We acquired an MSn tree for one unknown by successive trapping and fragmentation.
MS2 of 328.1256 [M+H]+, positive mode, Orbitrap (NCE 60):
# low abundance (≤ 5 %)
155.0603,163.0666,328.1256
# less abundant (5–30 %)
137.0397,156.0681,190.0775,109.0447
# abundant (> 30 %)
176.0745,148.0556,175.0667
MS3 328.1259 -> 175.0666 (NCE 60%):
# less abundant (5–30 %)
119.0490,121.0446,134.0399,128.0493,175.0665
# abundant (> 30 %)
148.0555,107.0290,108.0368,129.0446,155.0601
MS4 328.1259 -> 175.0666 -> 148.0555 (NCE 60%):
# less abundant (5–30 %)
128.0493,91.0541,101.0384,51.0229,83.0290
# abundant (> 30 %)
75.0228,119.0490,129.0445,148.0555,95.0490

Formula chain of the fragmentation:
C18H16F2N3O+ -(C8H8FNO)-> C10H8FN2+ -(CHN)-> C9H7FN+
1. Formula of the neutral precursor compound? C18H15F2N3O
2. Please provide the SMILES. Cc1ccc(F)cc1C(=O)NCc1ccc(-n2ccnc2)c(F)c1
